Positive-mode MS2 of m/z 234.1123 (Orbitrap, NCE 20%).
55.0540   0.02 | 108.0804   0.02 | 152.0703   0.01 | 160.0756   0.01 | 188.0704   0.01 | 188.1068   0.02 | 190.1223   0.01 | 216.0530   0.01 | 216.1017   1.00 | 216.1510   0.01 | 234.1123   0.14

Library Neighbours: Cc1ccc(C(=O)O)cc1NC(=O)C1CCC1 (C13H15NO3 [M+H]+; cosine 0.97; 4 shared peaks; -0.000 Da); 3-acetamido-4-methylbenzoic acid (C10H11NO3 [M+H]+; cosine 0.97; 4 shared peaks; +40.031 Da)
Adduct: [M+H]+
Formula: C13H15NO3
Smiles: Cc1ccc(NC(=O)C2CCC2)cc1C(=O)O
Name: 5-(Cyclobutanecarboxamido)-2-methylbenzoic acid
